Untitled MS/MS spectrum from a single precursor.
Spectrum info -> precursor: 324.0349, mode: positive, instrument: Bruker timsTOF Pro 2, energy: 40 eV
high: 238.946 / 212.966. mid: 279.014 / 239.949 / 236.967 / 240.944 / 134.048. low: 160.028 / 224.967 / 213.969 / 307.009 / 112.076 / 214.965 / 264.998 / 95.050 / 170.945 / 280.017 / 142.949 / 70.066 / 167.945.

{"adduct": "[M+H]+", "formula": "C13H14BrN3O2", "smiles": "NC(=O)CC1(CNc2nc3cc(Br)ccc3o2)CC1"}
